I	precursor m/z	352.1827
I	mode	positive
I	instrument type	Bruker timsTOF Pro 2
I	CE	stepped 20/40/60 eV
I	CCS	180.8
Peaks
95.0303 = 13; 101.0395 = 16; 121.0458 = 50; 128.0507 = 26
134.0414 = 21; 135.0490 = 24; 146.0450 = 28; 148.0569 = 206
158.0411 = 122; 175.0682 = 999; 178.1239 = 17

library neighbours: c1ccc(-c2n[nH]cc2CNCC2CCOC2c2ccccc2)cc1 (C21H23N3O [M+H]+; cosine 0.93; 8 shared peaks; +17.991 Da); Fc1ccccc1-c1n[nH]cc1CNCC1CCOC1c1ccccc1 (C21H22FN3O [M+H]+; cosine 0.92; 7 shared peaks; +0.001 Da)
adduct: [M+H]+
formula: C21H22FN3O
smiles: Fc1ccc(-c2n[nH]cc2CNCC2CCOC2c2ccccc2)cc1
